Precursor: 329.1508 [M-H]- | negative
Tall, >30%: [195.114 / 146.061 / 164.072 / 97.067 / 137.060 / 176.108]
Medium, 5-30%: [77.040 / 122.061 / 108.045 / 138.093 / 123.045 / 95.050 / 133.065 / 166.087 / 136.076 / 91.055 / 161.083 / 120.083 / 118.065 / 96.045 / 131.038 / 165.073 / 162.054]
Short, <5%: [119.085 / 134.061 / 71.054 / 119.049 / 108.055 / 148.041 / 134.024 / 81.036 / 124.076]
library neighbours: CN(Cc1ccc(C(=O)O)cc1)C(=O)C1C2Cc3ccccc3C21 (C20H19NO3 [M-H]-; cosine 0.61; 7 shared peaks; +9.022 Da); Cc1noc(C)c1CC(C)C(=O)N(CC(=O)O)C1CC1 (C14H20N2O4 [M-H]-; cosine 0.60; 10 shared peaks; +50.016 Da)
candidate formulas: C18H22N2O4 (+0.4 ppm), C10H24ClFN6O3 (-0.5 ppm), C15H26N2O4S (-9.8 ppm); 49 CHNOPSFCl formulas within 10 ppm
formula: C18H22N2O4
fragments: 195.114 C10H15N2O2-, 164.072 C9H10NO2-, 146.061 C9H8NO-
smiles: c1(C)noc(C)c1CC(C)C(=O)N(C)Cc1ccc(C(=O)O)cc1
instrument: Bruker timsTOF Pro 2
collision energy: 40 eV
ccs: 189.4
